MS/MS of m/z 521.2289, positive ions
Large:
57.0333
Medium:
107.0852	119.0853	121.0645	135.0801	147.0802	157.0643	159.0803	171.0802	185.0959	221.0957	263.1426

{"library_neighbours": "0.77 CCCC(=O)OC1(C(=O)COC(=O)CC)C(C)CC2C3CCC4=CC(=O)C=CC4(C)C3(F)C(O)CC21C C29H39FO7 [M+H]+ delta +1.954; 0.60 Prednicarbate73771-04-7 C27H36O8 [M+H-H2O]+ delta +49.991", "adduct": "[M+H]+", "formula": "C28H37ClO7", "fragments": "185.0959 C13H13O+, 171.0802 C12H11O+, 157.0643 C11H9O+, 147.0802 C10H11O+, 135.0801 C9H11O+, 121.0645 C8H9O+, 107.0852 C8H11+, 57.0333 C3H5O+", "rdbe": "10", "groups": "ester; ketone; alcohol; steroid-type tetracycle", "smiles": "CCC(=O)OCC(=O)C1(OC(=O)CC)C(C)CC2C3CCC4=CC(=O)C=CC4(C)C3(Cl)C(O)CC21C", "name": "Beclomethasone dipropionate", "instrument": "Orbitrap ID-X", "collision_energy": "60% (normalized)"}
